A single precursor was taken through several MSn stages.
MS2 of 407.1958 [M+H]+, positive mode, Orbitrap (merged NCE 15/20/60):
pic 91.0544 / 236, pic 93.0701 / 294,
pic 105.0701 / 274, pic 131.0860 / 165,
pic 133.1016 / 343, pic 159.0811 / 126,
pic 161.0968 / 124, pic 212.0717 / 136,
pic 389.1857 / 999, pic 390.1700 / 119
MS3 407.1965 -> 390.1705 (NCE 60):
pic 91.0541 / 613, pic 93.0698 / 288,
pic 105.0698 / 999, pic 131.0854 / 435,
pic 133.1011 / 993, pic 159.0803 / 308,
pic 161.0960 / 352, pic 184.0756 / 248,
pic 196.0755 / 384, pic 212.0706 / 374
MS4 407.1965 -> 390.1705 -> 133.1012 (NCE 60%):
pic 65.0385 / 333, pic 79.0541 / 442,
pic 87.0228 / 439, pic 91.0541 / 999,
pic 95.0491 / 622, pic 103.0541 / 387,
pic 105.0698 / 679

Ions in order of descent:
C24H27N2O4+ -(H3N)-> C24H24NO4+ -(C14H11NO4)-> C10H13+
State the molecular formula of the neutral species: C24H26N2O4
Elucidated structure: NC(=O)c1cccc(Oc2ccc(NC(=O)C34CC5CC(CC(O)(C5)C3)C4)cc2)c1
